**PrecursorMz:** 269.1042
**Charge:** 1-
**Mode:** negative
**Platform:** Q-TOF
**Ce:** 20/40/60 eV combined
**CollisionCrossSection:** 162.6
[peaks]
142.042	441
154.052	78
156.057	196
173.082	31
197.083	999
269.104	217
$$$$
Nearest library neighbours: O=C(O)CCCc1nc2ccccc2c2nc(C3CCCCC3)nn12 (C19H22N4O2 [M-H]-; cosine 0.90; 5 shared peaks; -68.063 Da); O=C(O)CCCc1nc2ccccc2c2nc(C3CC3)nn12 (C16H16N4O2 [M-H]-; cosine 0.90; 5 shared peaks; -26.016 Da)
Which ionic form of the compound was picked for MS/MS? [M-H]-
Molecule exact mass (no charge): 270.1117
Formulas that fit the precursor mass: C14H14N4O2 (-0.7 ppm), C14H22OS2 (+1.0 ppm), C11H23FO2S2 (-3.2 ppm), C8H19ClN4O4 (+7.4 ppm), C14H19FO2S (+9.2 ppm); 23 CHNOPSFCl formulas within 10 ppm
Q: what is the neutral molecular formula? C14H14N4O2
What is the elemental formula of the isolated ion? C14H13N4O2-
Top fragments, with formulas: 197.083 C11H9N4-
Propose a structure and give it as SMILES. Cc1nc2c3ccccc3nc(CCCC(=O)O)n2n1
